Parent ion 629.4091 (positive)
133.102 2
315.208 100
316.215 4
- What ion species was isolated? [2M+H]+
- Anyone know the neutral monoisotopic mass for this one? 314.1994
- Provide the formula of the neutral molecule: C19H26N2O2
- Enter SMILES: Cc1ccccc1C(C)(C)C(=O)NC1CCC(=O)NC12CCC2
- Which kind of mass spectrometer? Bruker timsTOF Pro 2
- Which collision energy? 20 eV
- CCS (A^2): 251.2
